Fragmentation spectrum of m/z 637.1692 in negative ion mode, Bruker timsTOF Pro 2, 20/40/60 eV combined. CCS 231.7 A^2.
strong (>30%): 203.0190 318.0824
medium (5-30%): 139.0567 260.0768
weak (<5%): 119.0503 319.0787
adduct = [2M-H]-
formula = C13H18FNO5S
smiles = CCCN(CC(=O)O)S(=O)(=O)c1ccc(OC)c(F)c1C
